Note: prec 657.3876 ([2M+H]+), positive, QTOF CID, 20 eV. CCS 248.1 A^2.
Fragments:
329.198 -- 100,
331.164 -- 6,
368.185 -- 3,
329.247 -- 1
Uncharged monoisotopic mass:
328.1899
Molecular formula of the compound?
C18H24N4O2
What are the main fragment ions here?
329.198 C18H25N4O2+
